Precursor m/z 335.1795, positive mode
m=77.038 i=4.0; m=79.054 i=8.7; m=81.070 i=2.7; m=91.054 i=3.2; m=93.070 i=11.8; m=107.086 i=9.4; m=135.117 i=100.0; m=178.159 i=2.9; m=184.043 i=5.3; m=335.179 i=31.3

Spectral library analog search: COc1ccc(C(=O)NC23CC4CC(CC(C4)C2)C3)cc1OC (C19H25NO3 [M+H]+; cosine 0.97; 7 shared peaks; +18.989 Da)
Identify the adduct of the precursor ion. [M+H]+
Computed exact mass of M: 334.1715
Top-ranked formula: C18H26N2O2S
Determine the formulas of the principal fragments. 184.043 C8H10NO2S+; 135.117 C10H15+; 107.086 C8H11+; 93.070 C7H9+; 79.054 C6H7+
SMILES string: Cc1nc(SC(C)C(=O)NC23CC4CC(CC(C4)C2)C3)oc1C
Identify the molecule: N-(adamantan-1-yl)-2-[(4,5-dimethyl-1,3-oxazol-2-yl)sulfanyl]propanamide
Which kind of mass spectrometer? Bruker timsTOF Pro 2
Which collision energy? 20/40/60 eV combined
Collision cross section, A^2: 185.3
